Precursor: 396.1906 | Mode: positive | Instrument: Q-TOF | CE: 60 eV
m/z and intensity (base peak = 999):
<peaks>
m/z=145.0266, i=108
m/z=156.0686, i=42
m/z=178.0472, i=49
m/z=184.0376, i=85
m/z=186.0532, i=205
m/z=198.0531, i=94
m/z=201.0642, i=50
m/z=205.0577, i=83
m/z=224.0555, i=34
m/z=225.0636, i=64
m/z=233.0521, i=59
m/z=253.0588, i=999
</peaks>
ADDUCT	[M+H]+
CANDIDATE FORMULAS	C20H24F3N3O2 (+3.2 ppm), C20H30NO5P (-7.2 ppm), C14H29F4N3O3S (-8.2 ppm); 86 CHNOPSFCl formulas within 10 ppm
FORMULA	C20H24F3N3O2
FRAGMENTS	253.0588 C12H8F3N2O+; 233.0521 C12H7F2N2O+; 225.0636 C11H8F3N2+; 224.0555 C11H7F3N2+; 205.0577 C11H7F2N2+; 156.0686 C10H8N2+; 145.0266 C7H4F3+
SMILES	CCCOC1CCCN(C(=O)c2cnn(-c3cccc(C(F)(F)F)c3)c2C)C1
